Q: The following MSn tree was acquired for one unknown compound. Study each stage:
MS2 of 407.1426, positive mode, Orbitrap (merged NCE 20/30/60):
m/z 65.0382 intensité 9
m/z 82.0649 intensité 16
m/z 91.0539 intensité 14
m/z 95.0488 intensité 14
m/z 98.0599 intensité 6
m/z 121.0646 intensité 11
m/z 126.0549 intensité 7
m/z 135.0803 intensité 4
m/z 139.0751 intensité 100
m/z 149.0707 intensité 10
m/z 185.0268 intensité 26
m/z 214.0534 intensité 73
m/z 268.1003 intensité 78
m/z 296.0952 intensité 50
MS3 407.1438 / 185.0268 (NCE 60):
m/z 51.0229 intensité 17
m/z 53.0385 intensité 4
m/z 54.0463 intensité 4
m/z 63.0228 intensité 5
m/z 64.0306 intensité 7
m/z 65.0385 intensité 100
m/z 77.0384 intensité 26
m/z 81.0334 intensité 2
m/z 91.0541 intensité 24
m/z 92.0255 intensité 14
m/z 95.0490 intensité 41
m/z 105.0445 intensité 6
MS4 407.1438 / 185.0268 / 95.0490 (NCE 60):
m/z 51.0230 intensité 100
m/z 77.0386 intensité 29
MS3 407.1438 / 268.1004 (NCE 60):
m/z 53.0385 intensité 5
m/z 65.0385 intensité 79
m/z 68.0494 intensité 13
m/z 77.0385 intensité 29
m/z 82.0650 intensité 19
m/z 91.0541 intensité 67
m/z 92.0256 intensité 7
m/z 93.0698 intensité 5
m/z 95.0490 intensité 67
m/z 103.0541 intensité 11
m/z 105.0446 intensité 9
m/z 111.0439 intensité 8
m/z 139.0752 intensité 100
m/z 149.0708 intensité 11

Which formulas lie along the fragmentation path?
C20H24FN2O4S+, minus C12H15FN2O gives C8H9O3S+, minus C2H2O2S gives C6H7O+
C20H24FN2O4S+, minus C7H6FNO gives C13H18NO3S+
Selected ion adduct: [M+H]+. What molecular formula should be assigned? C20H23FN2O4S. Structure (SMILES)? CCOc1cccc(S(=O)(=O)N2CCC(C(=O)Nc3ccc(F)cc3)CC2)c1.
